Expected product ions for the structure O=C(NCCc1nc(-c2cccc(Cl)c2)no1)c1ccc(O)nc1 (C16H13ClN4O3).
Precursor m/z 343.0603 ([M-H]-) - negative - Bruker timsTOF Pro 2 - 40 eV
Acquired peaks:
94.0303 814
119.0253 237
137.0356 999
